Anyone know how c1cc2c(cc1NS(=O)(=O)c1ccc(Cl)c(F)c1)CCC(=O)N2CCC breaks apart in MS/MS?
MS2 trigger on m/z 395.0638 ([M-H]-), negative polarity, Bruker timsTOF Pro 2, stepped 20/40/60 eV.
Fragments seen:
BEGIN PEAKS
128.9913 [21] C6H3ClF-
160.0646 [13] C9H8N2O-
192.9533 [34] C6H3ClFO2S-
203.1190 [7] C12H15N2O-
288.0478 [14]
324.0153 [7]
352.0103 [14] C15H10ClFN2O3S-
395.0645 [100] C18H17ClFN2O3S-
END PEAKS
Collision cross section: 192.0
